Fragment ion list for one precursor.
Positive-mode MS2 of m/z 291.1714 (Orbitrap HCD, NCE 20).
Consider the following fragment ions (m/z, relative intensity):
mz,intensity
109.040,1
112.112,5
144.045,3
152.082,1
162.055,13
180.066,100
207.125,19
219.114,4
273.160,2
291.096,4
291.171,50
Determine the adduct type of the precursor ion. [M+H]+
Candidate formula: C16H22N2O3
Structure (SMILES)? CC1CN(C(=O)c2cccn(C3CC3)c2=O)C(C)C(C)O1
